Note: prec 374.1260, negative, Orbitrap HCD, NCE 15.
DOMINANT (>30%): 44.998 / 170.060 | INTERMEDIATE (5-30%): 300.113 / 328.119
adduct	[M+HCOO]-
formula	C19H15N5O
groups	amide, benzene ring, pyridine
smiles	O=C(NCc1cn(-c2cccnc2)nn1)c1cccc2ccccc12
